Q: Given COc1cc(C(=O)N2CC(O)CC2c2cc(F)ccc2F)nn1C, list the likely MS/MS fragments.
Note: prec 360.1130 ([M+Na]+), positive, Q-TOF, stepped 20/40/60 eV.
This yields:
m/e, RelativeIntensity, Annotation
92.0498, 5, 
116.0485, 2, 
145.0984, 2, 
175.1306, 2, 
181.0928, 2, 
207.0076, 3, 
207.0128, 4, 
226.0682, 4, C11H10F2NO2+
238.0686, 2, 
239.0618, 5, 
253.0622, 2, 
253.0664, 3, 
254.0717, 3, 
268.0824, 3, 
268.0925, 4, 
268.0986, 7, 
286.0949, 3, 
296.1211, 60, C14H16F2N3O2+
297.1128, 2, 
360.1108, 100, C16H17F2N3NaO3+
